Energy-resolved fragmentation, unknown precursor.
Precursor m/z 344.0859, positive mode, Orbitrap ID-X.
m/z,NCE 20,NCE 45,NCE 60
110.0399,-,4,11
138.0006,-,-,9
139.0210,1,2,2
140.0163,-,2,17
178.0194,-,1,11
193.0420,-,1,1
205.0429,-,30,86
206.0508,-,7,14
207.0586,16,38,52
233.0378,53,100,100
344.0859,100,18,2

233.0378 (C11H9N2O2S+) becomes the base peak at high energy, while 344.0859 (C17H15FN3O2S+) holds that role at low energy.
1. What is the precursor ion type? [M+H]+
2. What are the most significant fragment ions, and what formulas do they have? 233.0378 C11H9N2O2S+; 207.0586 C10H11N2OS+; 206.0508 C10H10N2OS+; 205.0429 C10H9N2OS+; 178.0194 C8H6N2OS+; 110.0399 C6H5FN+
3. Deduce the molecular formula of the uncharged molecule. C17H14FN3O2S
4. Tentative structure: Cc1c(C(=O)Nc2ccc(F)cc2)sc2nc3n(c(=O)c12)CCC3
